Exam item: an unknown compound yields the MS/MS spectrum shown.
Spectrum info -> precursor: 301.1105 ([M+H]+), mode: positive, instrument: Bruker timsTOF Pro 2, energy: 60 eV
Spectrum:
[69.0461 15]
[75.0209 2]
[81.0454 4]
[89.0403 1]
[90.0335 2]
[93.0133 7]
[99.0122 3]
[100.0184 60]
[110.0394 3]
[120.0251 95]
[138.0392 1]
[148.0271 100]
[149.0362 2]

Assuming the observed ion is [M+H]+, M is 301.1105 - 1.0073 = 300.1032 Da.
43 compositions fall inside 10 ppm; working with C15H13FN4O2 (+3.2 ppm; RDBE 11).
Consistent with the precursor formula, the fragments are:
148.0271 C7H4N2O2+, loss of C8H10FN2
120.0251 C7H3FN+, loss of C8H11N3O2
100.0184 C7H2N+, loss of C8H12FN3O2
93.0133 C6H2F+, loss of C9H12N4O2
69.0461 C3H5N2+, loss of C12H9FN2O2
Cleaved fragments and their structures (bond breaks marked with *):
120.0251 *c1ccc(F)c(C#N)c1
100.0184 *c1ccc(*)c(C#N)c1
93.0133 *c1ccc(F)c(*)c1
69.0461 *n1cccn1
Compound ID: 3-cyano-4-fluoro-N-[(1S,2R,3R)-3-hydroxy-2-(1H-pyrazol-1-yl)cyclobutyl]benzamide; molecular formula C15H13FN4O2; SMILES N#Cc1cc(C(=O)NC2CC(O)C2n2cccn2)ccc1F
